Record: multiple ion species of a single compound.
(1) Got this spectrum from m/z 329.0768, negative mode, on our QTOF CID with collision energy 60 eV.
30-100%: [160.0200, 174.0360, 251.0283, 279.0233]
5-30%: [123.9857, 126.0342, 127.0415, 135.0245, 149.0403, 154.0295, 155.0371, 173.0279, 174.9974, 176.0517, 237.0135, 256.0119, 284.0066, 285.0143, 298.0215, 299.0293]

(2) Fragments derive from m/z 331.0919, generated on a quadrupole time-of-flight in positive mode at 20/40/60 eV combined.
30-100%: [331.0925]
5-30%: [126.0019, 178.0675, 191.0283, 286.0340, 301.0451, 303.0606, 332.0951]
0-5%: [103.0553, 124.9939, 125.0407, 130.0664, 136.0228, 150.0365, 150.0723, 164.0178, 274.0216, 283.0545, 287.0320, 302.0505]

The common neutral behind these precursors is 330.0841 from 329.0768 as [M-H]-; 330.0846 from 331.0919 as [M+H]+.
Neutral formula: C17H15FN2O2S. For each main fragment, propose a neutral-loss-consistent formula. from the [M+H]+ precursor, 303.0606 C15H12FN2O2S+, 301.0451 C15H10FN2O2S+, 286.0340 C15H9FNO2S+, 125.0407 C7H6FO+. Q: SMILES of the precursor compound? CCOc1ccc(C=C(C)c2nc3sccc3c(=O)[nH]2)cc1F.
